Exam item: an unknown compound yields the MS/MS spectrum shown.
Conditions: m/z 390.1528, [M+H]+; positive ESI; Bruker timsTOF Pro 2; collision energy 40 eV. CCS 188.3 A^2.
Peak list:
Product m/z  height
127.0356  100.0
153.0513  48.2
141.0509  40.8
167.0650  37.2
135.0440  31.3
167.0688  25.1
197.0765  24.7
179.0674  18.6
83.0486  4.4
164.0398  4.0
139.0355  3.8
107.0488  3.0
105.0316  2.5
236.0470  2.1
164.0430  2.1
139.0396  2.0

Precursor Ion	C21H22F2NO4+
Fragments	167.0650 C10H9F2+; 153.0513 C9H7F2+; 141.0509 C8H7F2+; 135.0440 C8H7O2+; 127.0356 C7H5F2+
Formula	C21H21F2NO4
Rdbe	11
Groups	carboxylic acid, amide, benzene ring, aryl fluoride
Smiles	CN(Cc1ccc(C(=O)O)cc1)C(=O)C1(c2ccc(F)cc2F)CCOCC1
